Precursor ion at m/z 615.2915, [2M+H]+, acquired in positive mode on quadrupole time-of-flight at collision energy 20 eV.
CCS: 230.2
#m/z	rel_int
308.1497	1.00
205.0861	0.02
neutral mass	307.1420
formula	C16H21NO5
rdbe	7
smiles	CN(CCC(=O)O)C(=O)c1cccc(OCC2CCCO2)c1
